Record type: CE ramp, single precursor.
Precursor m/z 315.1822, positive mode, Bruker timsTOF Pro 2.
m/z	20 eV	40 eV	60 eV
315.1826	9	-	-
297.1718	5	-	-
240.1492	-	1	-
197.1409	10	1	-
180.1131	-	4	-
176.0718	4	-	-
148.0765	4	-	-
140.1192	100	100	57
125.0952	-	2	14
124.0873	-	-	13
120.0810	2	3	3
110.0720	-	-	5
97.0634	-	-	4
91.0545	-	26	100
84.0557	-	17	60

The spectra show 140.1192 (C7H14N3+) as the strongest signal at low energy, with 91.0545 (C7H7+) taking its place at high energy.
- Fragmented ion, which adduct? [M+H]+
- Assign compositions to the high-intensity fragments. 140.1192 C7H14N3+, 124.0873 C6H10N3+, 91.0545 C7H7+, 84.0557 C3H6N3+
- State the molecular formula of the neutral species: C17H22N4O2
- Propose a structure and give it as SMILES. CC(C)(C)c1cc(NC(=O)CNC(=O)Cc2ccccc2)[nH]n1
